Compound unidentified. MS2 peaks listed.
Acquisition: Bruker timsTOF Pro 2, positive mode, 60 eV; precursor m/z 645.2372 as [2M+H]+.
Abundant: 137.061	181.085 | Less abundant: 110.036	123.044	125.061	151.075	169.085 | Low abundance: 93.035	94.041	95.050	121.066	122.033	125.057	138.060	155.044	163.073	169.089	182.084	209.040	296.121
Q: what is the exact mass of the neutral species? 322.1140
Peak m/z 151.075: C9H11O2+
Formula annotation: C13H17F3N2O4
Functional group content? alcohol; methoxy; urea; benzene ring; trifluoromethyl
Canonical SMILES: COc1cc(CNC(=O)NCC(F)(F)F)ccc1OCCO
